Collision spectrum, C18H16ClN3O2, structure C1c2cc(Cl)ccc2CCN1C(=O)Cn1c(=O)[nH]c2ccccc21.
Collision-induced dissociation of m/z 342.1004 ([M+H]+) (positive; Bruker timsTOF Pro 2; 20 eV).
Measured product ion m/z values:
96.0800 29
147.0560 863 C8H7N2O+
168.0585 652 C9H11ClN+
169.1336 49
175.0505 464 C9H7N2O2+
195.1134 111
213.1246 999
342.0994 121 C18H17ClN3O2+
